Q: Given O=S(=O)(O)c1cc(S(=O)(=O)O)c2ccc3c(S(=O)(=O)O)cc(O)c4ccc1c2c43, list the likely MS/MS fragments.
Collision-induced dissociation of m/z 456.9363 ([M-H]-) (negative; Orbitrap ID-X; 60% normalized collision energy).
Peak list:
mz,intensity,formula
79.957,21,O3S-
146.961,14,
189.070,11,
217.065,7,
232.052,15,
233.060,100,
297.021,99,C16H9O4S-
